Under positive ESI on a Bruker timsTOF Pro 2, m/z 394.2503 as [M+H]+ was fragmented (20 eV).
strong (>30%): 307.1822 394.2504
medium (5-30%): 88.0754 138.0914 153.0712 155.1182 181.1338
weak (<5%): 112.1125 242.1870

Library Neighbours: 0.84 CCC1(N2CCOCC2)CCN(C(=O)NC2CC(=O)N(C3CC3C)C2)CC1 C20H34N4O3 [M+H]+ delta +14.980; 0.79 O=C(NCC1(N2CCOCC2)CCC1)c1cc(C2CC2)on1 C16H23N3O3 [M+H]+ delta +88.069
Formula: C21H32FN3O3
Precursor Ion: C21H33FN3O3+
Fragments: 307.1822 C17H24FN2O2+, 181.1338 C10H17N2O+, 155.1182 C8H15N2O+, 153.0712 C9H10FO+, 138.0914 C8H12NO+
Name: 4-ethyl-N-[1-(3-fluoro-4-methoxyphenyl)ethyl]-4-(morpholin-4-yl)piperidine-1-carboxamide
Smiles: CCC1(N2CCOCC2)CCN(C(=O)NC(C)c2ccc(OC)c(F)c2)CC1
